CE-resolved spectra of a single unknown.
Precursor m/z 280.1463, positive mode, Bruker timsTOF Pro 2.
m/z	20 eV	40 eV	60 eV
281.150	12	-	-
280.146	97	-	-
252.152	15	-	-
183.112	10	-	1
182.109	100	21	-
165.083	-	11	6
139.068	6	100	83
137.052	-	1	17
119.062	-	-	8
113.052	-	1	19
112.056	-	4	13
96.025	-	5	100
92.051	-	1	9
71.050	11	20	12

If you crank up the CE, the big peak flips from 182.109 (C9H13FN3+) to 96.025 (C5H3FN+).
adduct	[M+H]+
fragments	252.152 C13H19FN3O+; 182.109 C9H13FN3+; 165.083 C9H10FN2+; 139.068 C7H8FN2+; 137.052 C7H6FN2+; 113.052 C5H6FN2+; 96.025 C5H3FN+; 71.050 C4H7O+
formula	C14H18FN3O2
smiles	O=C(C1CCCO1)N1CCN(c2cccc(F)n2)CC1
name	1-(6-fluoropyridin-2-yl)-4-(oxolane-2-carbonyl)piperazine
